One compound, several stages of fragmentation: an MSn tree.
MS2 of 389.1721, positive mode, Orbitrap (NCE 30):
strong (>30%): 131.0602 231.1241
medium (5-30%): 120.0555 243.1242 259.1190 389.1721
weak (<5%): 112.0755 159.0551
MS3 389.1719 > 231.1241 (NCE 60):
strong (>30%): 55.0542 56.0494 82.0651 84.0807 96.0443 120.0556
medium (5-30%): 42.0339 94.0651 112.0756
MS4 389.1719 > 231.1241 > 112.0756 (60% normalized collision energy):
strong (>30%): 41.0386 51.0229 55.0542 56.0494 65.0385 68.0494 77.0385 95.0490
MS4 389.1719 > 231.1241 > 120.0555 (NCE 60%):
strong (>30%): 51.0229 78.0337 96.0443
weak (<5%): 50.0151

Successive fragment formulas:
C21H21N6O2+ -(C9H6N2O)-> C12H15N4O+ -(C6H5N3)-> C6H10NO+
C21H21N6O2+ -(C9H6N2O)-> C12H15N4O+ -(C6H9NO)-> C6H6N3+
- Adduct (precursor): [M+H]+
- what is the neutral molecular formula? C21H20N6O2
- Tentative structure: O=C(Cn1ncc2ccccc21)N1CCC(c2nc(-c3ccccn3)no2)CC1
